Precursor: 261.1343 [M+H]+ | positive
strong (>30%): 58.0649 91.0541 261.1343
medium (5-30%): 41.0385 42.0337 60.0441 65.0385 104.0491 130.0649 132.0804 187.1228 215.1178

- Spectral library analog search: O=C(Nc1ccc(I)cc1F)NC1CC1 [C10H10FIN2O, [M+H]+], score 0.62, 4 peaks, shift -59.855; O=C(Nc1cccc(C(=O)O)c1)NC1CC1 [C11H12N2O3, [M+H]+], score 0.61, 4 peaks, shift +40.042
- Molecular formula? C13H16N4O2
- Annotated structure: CC(O)CNC(=O)Cn1cc(-c2ccccc2)nn1
- Instrument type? Orbitrap ID-X, MSn scans merged into one pseudo-MS2
- Which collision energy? stepped or merged NCE 15/20/40/60
